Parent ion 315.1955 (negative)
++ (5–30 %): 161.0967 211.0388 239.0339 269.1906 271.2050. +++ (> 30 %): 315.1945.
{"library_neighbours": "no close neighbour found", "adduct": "[M-H]-", "candidate_formulas": "C15H28F4O2 (+0.7 ppm), C18H30F2S (-2.7 ppm), C20H28O3 (-3.4 ppm), C8H26ClFN10 (+4.2 ppm), C18H27F3O (+4.4 ppm); 9 CHNOPSFCl formulas within 5 ppm", "formula": "C20H28O3", "neutral_losses": "CO2 (carbon dioxide) to 271.2050, CH2O2 (formic acid (or H2O + CO)) to 269.1906", "class": "Prenol lipids / Diterpenoids", "smiles": "CC(C)C1=CC2=CCC3C(C)(C(=O)O)CCCC3(C)C2CC1=O", "reported_from": "Pinus sylvestris", "instrument": "Orbitrap ID-X", "collision_energy": "45% (normalized)"}
